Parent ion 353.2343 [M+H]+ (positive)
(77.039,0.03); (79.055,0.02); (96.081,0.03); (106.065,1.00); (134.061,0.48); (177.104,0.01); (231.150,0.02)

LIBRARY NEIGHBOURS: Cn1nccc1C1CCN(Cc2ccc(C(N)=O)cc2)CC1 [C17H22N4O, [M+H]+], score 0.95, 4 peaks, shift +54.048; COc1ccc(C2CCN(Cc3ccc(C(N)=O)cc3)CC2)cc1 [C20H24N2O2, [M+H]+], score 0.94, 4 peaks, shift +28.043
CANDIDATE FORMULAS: C18H37FOS2 (+0.1 ppm), C21H28N4O (+2.0 ppm), C19H33N2O2P (-2.7 ppm), C20H32O5 (+5.8 ppm), C14H33N4O4P (+8.7 ppm); 26 CHNOPSFCl formulas within 10 ppm
FORMULA: C21H28N4O
SMILES: CN(Cc1ccccn1)C1CCCN(Cc2ccc(C(N)=O)cc2)CC1
NAME: 4-[(4-{methyl[(pyridin-2-yl)methyl]amino}azepan-1-yl)methyl]benzamide
INSTRUMENT: Bruker timsTOF Pro 2
COLLISION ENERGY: 60 eV
CCS: 184.8
